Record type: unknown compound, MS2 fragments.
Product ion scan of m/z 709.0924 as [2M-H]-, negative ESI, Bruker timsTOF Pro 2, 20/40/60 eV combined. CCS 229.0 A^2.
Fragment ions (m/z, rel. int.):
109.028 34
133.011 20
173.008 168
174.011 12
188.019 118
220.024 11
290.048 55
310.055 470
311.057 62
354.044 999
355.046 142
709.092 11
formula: C13H13F4NO4S
smiles: Cc1cc(F)cc(S(=O)(=O)N2CC(C(=O)O)C(C(F)(F)F)C2)c1
